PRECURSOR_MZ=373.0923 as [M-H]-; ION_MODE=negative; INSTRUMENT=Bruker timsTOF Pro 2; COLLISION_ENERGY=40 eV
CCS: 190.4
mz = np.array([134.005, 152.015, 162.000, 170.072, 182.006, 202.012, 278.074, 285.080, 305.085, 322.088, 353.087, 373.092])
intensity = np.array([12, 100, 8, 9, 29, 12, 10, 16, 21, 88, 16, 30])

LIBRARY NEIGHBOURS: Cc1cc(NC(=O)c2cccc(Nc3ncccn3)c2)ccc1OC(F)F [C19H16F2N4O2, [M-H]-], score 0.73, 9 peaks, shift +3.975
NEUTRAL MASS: 374.0991
CANDIDATE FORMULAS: C18H13F3N4O2 (+1.4 ppm), C20H19FO4S (+2.1 ppm), C9H17ClF2N8O4 (-9.0 ppm); 144 CHNOPSFCl formulas within 10 ppm
FORMULA: C18H13F3N4O2
FRAGMENTS: 322.088 C17H11FN4O2-, 182.006 C8H2F2NO2-, 152.015 C7H3FNO2-
GROUPS: amide; aniline nitrogen; benzene ring; pyrimidine; aryl fluoride
NAME: N-[4-(difluoromethoxy)-3-fluorophenyl]-3-[(pyrimidin-2-yl)amino]benzamide
SMILES: O=C(Nc1ccc(OC(F)F)c(F)c1)c1cccc(Nc2ncccn2)c1
